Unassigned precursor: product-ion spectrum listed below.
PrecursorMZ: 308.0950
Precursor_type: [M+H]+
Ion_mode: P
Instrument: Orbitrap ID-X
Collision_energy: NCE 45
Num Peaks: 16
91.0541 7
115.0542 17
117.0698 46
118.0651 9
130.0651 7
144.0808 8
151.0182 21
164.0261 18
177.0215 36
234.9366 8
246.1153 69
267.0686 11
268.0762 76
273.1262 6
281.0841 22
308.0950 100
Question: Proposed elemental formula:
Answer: C18H14ClN3
Question: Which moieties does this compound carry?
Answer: nitrile; benzene ring; pyrazole; aryl chloride
Question: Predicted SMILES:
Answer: c1(-n2nc(-c3ccc(C)cc3)cc2CC#N)ccc(Cl)cc1
